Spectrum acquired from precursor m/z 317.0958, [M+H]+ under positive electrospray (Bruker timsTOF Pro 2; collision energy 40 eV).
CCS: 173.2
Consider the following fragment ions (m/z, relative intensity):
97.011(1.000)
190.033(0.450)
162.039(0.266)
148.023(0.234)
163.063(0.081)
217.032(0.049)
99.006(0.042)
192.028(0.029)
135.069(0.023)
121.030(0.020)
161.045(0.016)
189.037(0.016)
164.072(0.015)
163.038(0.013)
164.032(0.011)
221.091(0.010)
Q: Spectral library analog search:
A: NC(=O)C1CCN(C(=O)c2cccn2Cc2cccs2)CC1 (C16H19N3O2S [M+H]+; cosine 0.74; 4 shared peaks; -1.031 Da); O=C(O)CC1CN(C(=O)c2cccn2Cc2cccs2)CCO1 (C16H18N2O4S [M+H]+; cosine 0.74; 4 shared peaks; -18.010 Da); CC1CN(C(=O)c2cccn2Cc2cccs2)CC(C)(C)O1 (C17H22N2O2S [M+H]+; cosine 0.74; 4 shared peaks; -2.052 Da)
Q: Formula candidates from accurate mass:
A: C16H16N2O3S (+1.1 ppm), C10H18F2N2O5S (-6.1 ppm), C14H13FN6S (-6.7 ppm); 63 CHNOPSFCl formulas within 10 ppm
Q: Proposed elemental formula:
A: C16H16N2O3S
Q: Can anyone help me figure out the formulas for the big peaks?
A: 217.032 C12H9O2S+; 163.063 C9H9NO2+; 97.011 C5H5S+
Q: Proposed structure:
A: O=C1CN(C(=O)c2cccc(OCc3cccs3)c2)CCN1
